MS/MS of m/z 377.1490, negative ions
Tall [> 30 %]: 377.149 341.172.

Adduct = [M+Cl]-
Neutral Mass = 342.1804
Formula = C17H22N6O2
Precursor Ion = C17H22ClN6O2-
Fragments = 341.172 C17H21N6O2-
Smiles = CN(C)c1nc(N2CCOCC2)ncc1NC(=O)Nc1ccccc1
Instrument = Orbitrap ID-X
Collision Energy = NCE 15%
